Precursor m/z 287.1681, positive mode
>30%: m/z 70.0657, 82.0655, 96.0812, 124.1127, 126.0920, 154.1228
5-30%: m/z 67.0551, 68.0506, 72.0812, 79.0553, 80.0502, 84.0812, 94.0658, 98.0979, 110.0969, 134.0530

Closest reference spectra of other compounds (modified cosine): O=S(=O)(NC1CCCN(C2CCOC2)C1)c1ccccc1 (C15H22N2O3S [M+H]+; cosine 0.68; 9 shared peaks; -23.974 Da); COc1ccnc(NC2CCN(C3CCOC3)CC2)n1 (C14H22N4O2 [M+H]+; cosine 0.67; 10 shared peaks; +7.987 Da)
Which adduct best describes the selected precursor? [M+H]+
Neutral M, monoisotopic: 286.1605
Candidate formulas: C13H20F2N4O (+1.1 ppm), C16H19FN4 (+5.1 ppm), C15H23FO4 (+9.7 ppm); 12 CHNOPSFCl formulas within 10 ppm
Formula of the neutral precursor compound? C13H20F2N4O
Which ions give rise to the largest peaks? 154.1228 C9H16NO+; 126.0920 C7H12NO+; 124.1127 C8H14N+; 96.0812 C6H10N+; 84.0812 C5H10N+; 82.0655 C5H8N+; 70.0657 C4H8N+; 67.0551 C5H7+
Canonical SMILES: CC1CN(Cc2ncnn2CC(F)F)CC2(CCC2)O1
Instrument: Bruker timsTOF Pro 2
Energy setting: 60 eV
Collision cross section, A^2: 164.0
